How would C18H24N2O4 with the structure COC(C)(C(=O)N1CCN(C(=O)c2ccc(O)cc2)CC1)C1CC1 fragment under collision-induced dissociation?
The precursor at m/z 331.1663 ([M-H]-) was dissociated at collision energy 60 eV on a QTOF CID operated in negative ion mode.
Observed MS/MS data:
{"MZ": [92.026,93.034,106.042,120.021,146.026,148.041,160.041,161.048,162.056,176.071,203.083],
 "h": [0.348,0.116,0.029,0.136,0.075,0.444,0.312,0.295,0.039,0.149,1.000]}
Ion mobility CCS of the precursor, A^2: 215.6
